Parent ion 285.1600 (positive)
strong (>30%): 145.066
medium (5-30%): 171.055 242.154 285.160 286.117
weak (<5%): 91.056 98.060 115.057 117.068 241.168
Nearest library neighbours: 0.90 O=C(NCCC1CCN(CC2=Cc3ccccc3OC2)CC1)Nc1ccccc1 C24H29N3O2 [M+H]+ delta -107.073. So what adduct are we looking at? [M+H-NH3]+. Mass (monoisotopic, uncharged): 301.1790. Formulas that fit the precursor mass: C8H25FN7O2P (+0.4 ppm), C17H23N3O2 (+0.8 ppm), C16H28ClNO2 (-5.3 ppm), C15H22F3N3 (+8.9 ppm); 15 CHNOPSFCl formulas within 10 ppm. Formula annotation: C17H23N3O2. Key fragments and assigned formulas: 242.154 C16H20NO+, 145.066 C10H9O+. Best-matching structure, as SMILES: NC(=O)NCC1CCCCN1C(=O)c1cccc2c1CCC2. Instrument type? Bruker timsTOF Pro 2. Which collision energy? 20 eV. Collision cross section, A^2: 172.6.
